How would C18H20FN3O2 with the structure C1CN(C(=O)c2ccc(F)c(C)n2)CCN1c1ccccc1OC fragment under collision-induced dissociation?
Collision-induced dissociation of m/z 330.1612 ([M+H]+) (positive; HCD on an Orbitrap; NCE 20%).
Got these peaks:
Major: [181.0771 [C9H10FN2O+] 330.1608 [C18H21FN3O2+]]
Moderate: [150.0912 [C9H12NO+] 207.0928 [C11H12FN2O+] 287.1193 [C16H16FN2O2+] 312.1510 [C18H19FN3O+]]
Minor: [121.0646 [C8H9O+] 175.0991 [C11H13NO+]]
